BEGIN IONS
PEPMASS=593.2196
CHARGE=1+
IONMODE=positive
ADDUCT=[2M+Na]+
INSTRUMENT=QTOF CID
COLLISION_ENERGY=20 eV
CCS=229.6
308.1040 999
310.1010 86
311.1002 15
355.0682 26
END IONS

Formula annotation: C12H19N3O3S. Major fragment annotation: 308.1040 C12H19N3NaO3S+.
